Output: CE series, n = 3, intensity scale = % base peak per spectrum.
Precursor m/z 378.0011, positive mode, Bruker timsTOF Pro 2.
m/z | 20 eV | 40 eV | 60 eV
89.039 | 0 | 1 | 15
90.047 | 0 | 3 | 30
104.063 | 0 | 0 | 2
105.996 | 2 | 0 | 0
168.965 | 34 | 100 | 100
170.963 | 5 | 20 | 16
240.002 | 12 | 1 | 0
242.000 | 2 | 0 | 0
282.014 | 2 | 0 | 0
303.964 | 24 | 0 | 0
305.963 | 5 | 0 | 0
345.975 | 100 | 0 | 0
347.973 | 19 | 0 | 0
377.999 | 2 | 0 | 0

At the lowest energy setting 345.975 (C12H13BrNO4S+) is the base peak; at the highest, 168.965 (C7H6Br+) is.
State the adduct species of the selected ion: [M+H]+. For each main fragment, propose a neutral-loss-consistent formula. 345.975 C12H13BrNO4S+, 303.964 C10H11BrNO3S+, 168.965 C7H6Br+, 90.047 C7H6+, 89.039 C7H5+. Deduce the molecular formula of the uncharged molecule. C13H16BrNO5S. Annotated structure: COC(=O)CCNC(=O)CS(=O)(=O)Cc1cccc(Br)c1.
